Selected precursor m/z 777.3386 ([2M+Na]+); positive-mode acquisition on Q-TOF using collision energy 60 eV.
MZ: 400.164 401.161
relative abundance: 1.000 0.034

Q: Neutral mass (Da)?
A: 377.1739
Q: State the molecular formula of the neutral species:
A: C22H23N3O3
